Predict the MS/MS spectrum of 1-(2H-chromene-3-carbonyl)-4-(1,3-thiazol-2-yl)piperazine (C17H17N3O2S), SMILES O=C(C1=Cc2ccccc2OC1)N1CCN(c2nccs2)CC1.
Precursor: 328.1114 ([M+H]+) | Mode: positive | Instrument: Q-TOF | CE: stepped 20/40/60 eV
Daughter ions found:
strong (>30%): 159.0447 [C10H7O2+] 115.0546 [C9H7+]
medium (5-30%): 328.1118 [C17H18N3O2S+] 131.0497 [C9H7O+] 103.0544 [C8H7+] 77.0388 [C6H5+]
weak (<5%): 89.0389 [C7H5+]
Collision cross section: 178.2
